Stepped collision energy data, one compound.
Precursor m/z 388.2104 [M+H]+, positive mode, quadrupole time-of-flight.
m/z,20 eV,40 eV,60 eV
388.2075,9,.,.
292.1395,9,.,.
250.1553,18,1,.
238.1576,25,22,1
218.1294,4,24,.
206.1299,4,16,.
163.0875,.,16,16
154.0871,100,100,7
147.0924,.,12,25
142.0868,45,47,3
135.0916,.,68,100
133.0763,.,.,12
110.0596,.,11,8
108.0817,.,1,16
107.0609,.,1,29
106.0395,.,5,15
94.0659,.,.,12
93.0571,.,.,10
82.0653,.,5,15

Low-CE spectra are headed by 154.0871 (C8H12NO2+); high-CE spectra are headed by 135.0916 (C8H11N2+).
- Assigned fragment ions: 250.1553 C13H20N3O2+; 218.1294 C12H16N3O+; 206.1299 C11H16N3O+; 163.0875 C9H11N2O+; 154.0871 C8H12NO2+; 147.0924 C9H11N2+; 142.0868 C7H12NO2+; 135.0916 C8H11N2+
- Write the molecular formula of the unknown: C18H25N7O3
- Deduced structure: COCCN1C(=O)CC(CNc2cncc(C(N)=O)n2)C1c1cnn(C)c1C
